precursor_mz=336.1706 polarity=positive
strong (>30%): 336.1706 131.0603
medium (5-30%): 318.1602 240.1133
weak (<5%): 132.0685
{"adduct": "[M+H]+", "neutral_mass": "335.1634", "candidate_formulas": "C20H21N3O2 (-0.2 ppm), C12H23ClFN7O (-1.0 ppm), C9H24ClF2N7O2 (-4.4 ppm); 18 CHNOPSFCl formulas within 5 ppm", "formula": "C20H21N3O2", "fragments": "318.1602 C20H20N3O+; 240.1133 C14H14N3O+; 131.0603 C8H7N2+", "neutral_losses": "H2O (water) to 318.1602", "smiles": "O=C(Nc1cccc(OCc2cn3ccccc3n2)c1)C1CCCC1", "instrument": "Orbitrap ID-X", "collision_energy": "20% (normalized)"}
